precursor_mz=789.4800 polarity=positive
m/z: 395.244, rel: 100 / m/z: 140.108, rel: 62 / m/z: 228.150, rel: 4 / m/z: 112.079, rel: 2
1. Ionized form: [2M+H]+
2. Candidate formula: C23H30N4O2
3. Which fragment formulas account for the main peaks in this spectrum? 395.244 C23H31N4O2+; 228.150 C14H18N3+; 140.108 C8H14NO+
4. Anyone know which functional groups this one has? amide, tertiary amine, benzene ring, morpholine, imidazole
5. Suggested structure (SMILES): O=C(N1CCc2c(ncn2CCc2ccccc2)C1)C1(N2CCOCC2)CCC1
6. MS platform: Bruker timsTOF Pro 2
7. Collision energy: stepped 20/40/60 eV
8. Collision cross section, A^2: 276.1
